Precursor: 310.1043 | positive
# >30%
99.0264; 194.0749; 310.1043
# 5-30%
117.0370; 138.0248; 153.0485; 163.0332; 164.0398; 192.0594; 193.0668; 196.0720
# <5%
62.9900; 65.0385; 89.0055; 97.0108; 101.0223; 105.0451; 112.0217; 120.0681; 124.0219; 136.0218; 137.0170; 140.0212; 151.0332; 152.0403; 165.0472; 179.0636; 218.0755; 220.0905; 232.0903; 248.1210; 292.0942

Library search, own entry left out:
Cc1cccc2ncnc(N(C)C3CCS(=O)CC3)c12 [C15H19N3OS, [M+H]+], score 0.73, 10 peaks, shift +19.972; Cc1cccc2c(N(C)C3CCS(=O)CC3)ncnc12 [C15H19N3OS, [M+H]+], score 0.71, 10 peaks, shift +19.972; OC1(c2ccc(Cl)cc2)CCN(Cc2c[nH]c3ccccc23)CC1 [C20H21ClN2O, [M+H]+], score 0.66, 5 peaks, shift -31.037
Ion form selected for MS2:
[M+H]+
Formula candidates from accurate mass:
C14H19N3OS2 (+0.2 ppm), C16H14F3NO2 (-2.1 ppm), C8H16ClF4N5O (-3.0 ppm), C11H12FN7O3 (-5.0 ppm), C11H17F6NS (-5.1 ppm); 49 CHNOPSFCl formulas within 10 ppm
Which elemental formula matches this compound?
C14H19N3OS2
Annotated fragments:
194.0749 C9H12N3S+; 192.0594 C9H10N3S+; 164.0398 C8H8N2S+; 117.0370 C5H9OS+; 99.0264 C5H7S+
Double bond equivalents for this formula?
7
What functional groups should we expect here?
thiophene; pyrimidine
Enter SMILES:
c1(C)csc2nc(C)nc(N(C)C3CCS(=O)CC3)c12
Instrument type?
Bruker timsTOF Pro 2
Which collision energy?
stepped 20/40/60 eV
Collision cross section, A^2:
171.7
